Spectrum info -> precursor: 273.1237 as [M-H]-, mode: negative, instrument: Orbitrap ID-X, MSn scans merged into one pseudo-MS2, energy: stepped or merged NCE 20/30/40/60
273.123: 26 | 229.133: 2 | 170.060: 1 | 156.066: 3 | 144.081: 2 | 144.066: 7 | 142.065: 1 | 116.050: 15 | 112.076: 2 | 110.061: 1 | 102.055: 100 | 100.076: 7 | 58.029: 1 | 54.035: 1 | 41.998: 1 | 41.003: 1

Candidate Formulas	C12H22ClF3O (-0.6 ppm), C9H19N6O2P (+1.0 ppm), C15H18N2O3 (-2.8 ppm), C8H15FN8O2 (+2.8 ppm); 10 CHNOPSFCl formulas within 5 ppm
Formula	C15H18N2O3
Class	Amino acids, peptides, and analogues
Groups	carboxylic acid; amide; benzene ring; indole
Smiles	CCC(NC(=O)CCc1c[nH]c2ccccc12)C(=O)O
